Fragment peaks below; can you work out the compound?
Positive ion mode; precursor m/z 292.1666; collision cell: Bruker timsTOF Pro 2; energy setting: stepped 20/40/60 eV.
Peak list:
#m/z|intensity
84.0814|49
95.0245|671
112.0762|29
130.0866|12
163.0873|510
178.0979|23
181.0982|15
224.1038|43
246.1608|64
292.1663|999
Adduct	[M+H]+
Neutral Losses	CH2O2 (formic acid (or H2O + CO)) to 246.1608
Formula	C15H21N3O3
Groups	carboxylic acid, amide, pyrrolidine, pyrazole
Smiles	CC1(C(=O)O)CCN(C(=O)c2ccn(C3CCCC3)n2)C1
